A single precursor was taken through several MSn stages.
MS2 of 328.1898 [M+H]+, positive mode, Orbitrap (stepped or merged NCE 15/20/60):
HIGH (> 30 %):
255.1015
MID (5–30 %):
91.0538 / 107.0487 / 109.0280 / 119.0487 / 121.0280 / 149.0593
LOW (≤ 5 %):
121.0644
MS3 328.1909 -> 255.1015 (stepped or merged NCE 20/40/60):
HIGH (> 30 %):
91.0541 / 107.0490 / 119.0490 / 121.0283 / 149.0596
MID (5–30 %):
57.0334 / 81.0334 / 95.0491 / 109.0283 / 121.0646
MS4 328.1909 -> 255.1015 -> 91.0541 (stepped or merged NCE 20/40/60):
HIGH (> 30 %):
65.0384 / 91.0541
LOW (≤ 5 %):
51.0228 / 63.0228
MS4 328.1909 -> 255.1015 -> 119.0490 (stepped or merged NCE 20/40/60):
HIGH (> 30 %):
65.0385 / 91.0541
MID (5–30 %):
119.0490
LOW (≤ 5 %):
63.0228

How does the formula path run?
C20H26NO3+ -(C4H11N)-> C16H15O3+ -(C9H8O3)-> C7H7+
C20H26NO3+ -(C4H11N)-> C16H15O3+ -(C8H8O2)-> C8H7O+
Question: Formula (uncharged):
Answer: C20H25NO3
Question: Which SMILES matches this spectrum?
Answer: CC(C)(C)NCc1ccc(OCC2COc3ccccc3O2)cc1
